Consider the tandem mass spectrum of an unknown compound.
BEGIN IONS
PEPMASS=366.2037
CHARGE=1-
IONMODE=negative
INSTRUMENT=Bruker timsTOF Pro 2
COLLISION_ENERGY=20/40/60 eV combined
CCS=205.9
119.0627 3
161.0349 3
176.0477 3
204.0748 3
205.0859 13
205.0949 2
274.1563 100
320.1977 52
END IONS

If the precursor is [M+HCOO]-, then M = 366.2037 - 44.9982 = 321.2055 Da.
15 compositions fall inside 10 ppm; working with C17H27N3O3 (+0.8 ppm; RDBE 6).
Explained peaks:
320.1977 C17H26N3O3-, loss of formic acid from the adduct (CH2O2)
274.1563 C15H20N3O2-, loss of C3H8O3
161.0349 C8H5N2O2-, loss of C10H23NO3
Matched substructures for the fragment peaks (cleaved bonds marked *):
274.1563 *C1CC(O)(CNC(=O)c2cnn3c2CCCC3)C1(C)C
Structure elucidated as CC1(C)C(OCC)CC1(O)CNC(=O)c1cnn2c1CCCC2; its formula is C17H27N3O3.
Spatial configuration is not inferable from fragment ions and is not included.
